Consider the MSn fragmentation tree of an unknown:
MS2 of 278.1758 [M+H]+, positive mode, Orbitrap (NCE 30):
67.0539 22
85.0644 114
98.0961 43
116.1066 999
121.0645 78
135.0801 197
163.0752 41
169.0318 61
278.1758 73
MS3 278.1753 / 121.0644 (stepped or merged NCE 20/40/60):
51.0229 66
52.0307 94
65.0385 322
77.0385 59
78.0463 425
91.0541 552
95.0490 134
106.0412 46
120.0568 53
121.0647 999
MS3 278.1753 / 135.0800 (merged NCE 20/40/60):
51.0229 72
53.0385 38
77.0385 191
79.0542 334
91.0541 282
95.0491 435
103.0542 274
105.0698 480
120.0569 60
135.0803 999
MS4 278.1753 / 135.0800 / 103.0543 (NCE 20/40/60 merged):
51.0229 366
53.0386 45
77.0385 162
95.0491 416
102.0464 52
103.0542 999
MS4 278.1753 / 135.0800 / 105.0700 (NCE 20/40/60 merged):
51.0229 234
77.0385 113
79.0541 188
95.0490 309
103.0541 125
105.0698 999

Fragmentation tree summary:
C16H24NO3+, minus C8H15NO2 gives C8H9O+
C16H24NO3+, minus C7H13NO2 gives C9H11O+, minus CH4O gives C8H7+
C16H24NO3+, minus C7H13NO2 gives C9H11O+, minus CH2O gives C8H9+
- Provide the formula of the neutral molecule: C16H23NO3
- Write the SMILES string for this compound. COc1cccc(CCC(=O)N(C)CC2CCCO2)c1
